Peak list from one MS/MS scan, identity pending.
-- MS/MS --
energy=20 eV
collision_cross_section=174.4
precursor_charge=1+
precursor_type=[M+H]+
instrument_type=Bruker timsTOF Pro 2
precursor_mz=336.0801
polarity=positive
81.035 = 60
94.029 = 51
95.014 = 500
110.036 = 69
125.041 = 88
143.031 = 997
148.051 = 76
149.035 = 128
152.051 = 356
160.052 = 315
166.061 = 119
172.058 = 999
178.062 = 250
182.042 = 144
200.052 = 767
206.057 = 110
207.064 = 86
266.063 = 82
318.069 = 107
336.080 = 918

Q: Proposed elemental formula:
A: C15H11F2N3O4
Q: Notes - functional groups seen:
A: amide, benzene ring, furan, aryl fluoride
Q: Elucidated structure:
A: O=C(COc1ccc(F)cc1F)NCc1noc(-c2ccco2)n1
